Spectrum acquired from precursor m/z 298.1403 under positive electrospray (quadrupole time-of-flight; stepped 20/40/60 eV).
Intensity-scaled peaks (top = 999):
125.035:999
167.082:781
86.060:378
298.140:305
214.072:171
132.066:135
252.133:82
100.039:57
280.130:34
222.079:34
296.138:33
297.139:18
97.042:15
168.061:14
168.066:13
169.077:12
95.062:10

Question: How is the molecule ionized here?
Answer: [M+H]+
Question: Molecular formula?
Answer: C13H19N3O5
Question: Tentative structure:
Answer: CC(C)c1noc(CCC(=O)N2CCOCC2C(=O)O)n1
